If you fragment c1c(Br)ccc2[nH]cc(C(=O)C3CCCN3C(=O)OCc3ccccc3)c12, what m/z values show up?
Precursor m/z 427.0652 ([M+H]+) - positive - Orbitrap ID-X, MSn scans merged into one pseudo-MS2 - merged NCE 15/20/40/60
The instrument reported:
65.038 177 C5H5+
70.065 877 C4H8N+
91.054 999 C7H7+
114.055 79 C5H8NO2+
160.112 87 C11H14N+
196.099 20 C13H12N2+
274.010 21 C13H11BrN2+
286.023 111
365.064 53
383.075 342 C20H20BrN2O+
